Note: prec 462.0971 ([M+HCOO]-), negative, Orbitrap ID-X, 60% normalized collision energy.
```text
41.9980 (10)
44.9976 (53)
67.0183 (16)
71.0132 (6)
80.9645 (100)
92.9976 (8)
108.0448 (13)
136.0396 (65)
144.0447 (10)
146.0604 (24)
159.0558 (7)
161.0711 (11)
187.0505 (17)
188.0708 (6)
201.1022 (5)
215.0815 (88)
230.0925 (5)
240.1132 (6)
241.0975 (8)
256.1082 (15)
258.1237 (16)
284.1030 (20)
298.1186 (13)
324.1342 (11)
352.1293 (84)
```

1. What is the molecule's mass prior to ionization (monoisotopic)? 417.0995
2. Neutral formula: C19H19N3O6S
3. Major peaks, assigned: 352.1293 C19H18N3O4-, 284.1030 C15H14N3O3-, 258.1237 C14H16N3O2-, 215.0815 C12H11N2O2-, 187.0505 C10H7N2O2-, 146.0604 C9H8NO-, 136.0396 C7H6NO2-, 67.0183 C4H3O-
4. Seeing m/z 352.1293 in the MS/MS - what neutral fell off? CH2O4S
5. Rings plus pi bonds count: 12
6. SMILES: c1(C(=O)N2CCN(C(=O)c3ccco3)CC2)cccc(N2C(=O)CCS2(=O)=O)c1
7. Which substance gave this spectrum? 2-(3-{[4-(2-furoyl)-1-piperazinyl]carbonyl}phenyl)-3-isothiazolidinone 1,1-dioxide
